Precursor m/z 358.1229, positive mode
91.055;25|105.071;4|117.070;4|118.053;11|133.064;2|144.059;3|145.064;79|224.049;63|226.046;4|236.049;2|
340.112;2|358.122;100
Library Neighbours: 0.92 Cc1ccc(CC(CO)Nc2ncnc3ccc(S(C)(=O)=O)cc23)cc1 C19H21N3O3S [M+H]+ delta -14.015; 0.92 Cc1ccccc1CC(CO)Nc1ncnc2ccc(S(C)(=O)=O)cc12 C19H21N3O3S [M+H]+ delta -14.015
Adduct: [M+H]+
Neutral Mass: 357.1147
Formula: C18H19N3O3S
Smiles: CS(=O)(=O)c1ccc2ncnc(NC(CO)Cc3ccccc3)c2c1
Instrument: Bruker timsTOF Pro 2
Collision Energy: stepped 20/40/60 eV
Ccs: 183.3
